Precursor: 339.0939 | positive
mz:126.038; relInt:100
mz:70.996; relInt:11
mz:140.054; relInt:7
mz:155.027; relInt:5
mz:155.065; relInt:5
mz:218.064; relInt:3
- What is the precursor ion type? [M+H]+
- What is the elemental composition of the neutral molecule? C16H19ClN2O2S
- Which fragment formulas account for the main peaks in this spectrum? 155.027 C6H7N2OS+, 140.054 C7H10NS+, 126.038 C6H8NS+
- Proposed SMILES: N(C)(Cc1csc(CC)n1)C(=O)C(C)Oc1cccc(Cl)c1
- Instrument: Bruker timsTOF Pro 2
- Which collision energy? 40 eV
- Collision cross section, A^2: 169.8
